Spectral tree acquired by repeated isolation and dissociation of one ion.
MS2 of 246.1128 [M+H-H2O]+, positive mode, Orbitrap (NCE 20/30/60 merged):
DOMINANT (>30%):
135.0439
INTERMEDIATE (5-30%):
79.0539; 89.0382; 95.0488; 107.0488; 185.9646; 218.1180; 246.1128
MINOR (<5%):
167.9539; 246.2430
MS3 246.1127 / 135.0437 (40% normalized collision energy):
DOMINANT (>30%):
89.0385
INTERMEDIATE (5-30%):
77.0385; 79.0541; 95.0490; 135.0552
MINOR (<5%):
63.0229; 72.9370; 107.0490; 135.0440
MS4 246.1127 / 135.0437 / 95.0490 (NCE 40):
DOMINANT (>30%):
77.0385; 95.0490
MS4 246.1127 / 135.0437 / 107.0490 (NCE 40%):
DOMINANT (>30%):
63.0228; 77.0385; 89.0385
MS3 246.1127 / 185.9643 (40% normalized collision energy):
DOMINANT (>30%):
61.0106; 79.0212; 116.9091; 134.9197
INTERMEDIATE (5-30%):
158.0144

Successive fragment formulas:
C14H16NO3+, minus C6H9NO gives C8H7O2+, minus C2O gives C6H7O+
C14H16NO3+, minus C6H9NO gives C8H7O2+, minus CO gives C7H7O+
1. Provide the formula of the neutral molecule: C14H17NO4
2. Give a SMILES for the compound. O=C(NCC1(C(=O)O)CCC1)c1ccc(CO)cc1
